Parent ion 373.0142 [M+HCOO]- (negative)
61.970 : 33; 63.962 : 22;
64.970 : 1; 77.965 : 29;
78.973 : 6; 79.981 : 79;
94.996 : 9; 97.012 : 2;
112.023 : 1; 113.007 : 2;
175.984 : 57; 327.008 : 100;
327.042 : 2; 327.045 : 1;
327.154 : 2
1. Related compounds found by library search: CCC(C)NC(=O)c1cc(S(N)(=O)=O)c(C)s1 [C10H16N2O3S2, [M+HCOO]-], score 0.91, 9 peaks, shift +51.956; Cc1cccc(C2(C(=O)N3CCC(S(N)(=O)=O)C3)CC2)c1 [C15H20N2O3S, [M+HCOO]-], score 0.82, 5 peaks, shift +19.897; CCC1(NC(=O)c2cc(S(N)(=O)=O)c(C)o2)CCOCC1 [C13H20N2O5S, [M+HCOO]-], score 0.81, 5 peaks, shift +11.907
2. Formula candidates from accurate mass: C10H11F3N2O3S2 (-1.0 ppm), C11H7F2N4O4P (-4.0 ppm), C10H15Cl2N2O4P (+4.1 ppm); 59 CHNOPSFCl formulas within 5 ppm
3. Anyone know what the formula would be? C10H11F3N2O3S2
4. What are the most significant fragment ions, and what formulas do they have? 327.008 C10H10F3N2O3S2-, 94.996 C5H3S-, 79.981 H2NO2S-, 78.973 HNO2S-, 77.965 NO2S-, 63.962 O2S-, 61.970 NOS-
5. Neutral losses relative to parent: CH2O2 (formic acid from the adduct) to 327.008
6. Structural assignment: NS(=O)(=O)c1ccc(CC(=O)NC2(C(F)(F)F)CC2)s1
7. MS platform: Orbitrap ID-X, MSn scans merged into one pseudo-MS2
8. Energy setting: merged NCE 15/20/40/60
